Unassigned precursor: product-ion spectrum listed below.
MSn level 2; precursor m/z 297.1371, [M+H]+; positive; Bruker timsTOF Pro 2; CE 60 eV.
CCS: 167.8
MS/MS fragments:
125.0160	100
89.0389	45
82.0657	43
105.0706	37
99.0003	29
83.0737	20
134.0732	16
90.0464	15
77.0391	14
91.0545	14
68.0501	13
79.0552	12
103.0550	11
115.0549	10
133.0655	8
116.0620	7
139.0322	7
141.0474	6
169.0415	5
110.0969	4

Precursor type [M+H]+; M(neutral) = 297.1371 - 1.0073 = 296.1298 Da.
Formula: C15H21ClN2O2, +2.3 ppm, RDBE 6 (one of 29 candidates at 10 ppm).
Fragment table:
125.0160 C7H6Cl+, loss of C8H16N2O2; chlorobenzyl
105.0706 C8H9+, loss of C7H13ClN2O2
99.0003 C5H4Cl+, loss of C10H18N2O2
90.0464 C7H6+, loss of C8H16ClN2O2
89.0389 C7H5+, loss of C8H17ClN2O2
83.0737 C5H9N+, loss of C10H13ClNO2
82.0657 C5H8N+, loss of C10H14ClNO2
Putative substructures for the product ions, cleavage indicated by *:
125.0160 *c1cc(C)ccc1Cl
90.0464 *c1ccc(C)cc1*
89.0389 *c1ccc(C)cc1*
83.0737 *C1CCN(*)CC1
Pretty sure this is 1-(4-aminopiperidin-1-yl)-2-(2-chloro-5-methylphenoxy)propan-1-one, C15H21ClN2O2, SMILES Cc1ccc(Cl)c(OC(C)C(=O)N2CCC(N)CC2)c1.
